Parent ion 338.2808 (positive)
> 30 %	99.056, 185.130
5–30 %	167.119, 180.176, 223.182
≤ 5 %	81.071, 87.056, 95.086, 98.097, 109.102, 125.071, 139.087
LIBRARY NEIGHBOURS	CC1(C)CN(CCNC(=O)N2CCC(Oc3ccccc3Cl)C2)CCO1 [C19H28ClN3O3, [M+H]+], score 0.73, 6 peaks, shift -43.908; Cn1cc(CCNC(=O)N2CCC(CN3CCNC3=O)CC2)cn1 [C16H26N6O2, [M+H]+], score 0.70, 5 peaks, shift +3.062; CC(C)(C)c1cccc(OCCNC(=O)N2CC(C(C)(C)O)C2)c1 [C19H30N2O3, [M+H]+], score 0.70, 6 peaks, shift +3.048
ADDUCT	[M+H]+
FORMULA	C19H35N3O2
FRAGMENTS	223.182 C13H23N2O+, 185.130 C9H17N2O2+, 180.176 C12H22N+, 167.119 C9H15N2O+, 99.056 C4H7N2O+
SMILES	C(CNC(=O)N1CCC(C)(O)CC1)N1CCC2(CCCCC2)CC1
INSTRUMENT	Bruker timsTOF Pro 2
COLLISION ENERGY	60 eV
CCS	191.1
